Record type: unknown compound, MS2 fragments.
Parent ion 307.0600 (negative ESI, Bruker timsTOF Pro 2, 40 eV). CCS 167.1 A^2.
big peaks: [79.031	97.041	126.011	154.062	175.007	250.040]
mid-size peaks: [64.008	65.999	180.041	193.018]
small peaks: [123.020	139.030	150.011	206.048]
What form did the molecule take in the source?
[M-H]-
What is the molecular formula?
C13H13ClN4O3
Annotated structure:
Cn1c(N)c(C(=O)Nc2cccc(Cl)c2)c(=O)n(C)c1=O
